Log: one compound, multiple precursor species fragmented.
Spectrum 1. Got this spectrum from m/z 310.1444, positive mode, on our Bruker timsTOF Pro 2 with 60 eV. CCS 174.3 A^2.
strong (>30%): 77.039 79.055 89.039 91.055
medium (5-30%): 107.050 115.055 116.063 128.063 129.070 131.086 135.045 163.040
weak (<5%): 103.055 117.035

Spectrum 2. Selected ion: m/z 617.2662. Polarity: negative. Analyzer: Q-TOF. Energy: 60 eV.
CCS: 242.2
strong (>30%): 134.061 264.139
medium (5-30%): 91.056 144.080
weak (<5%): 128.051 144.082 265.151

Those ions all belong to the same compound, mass 309.1371 from 310.1444 as [M+H]+; 309.1367 from 617.2662 as [2M-H]-.
1. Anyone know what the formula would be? C19H19NO3
2. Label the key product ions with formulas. from the [M+H]+ precursor, 116.063 C9H8+, 91.055 C7H7+, 89.039 C7H5+, 79.055 C6H7+, 77.039 C6H5+
3. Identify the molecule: 2-[3-(3-methyl-1,2,3,4-tetrahydroisoquinoline-2-carbonyl)phenyl]acetic acid
4. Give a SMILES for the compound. CC1Cc2ccccc2CN1C(=O)c1cccc(CC(=O)O)c1
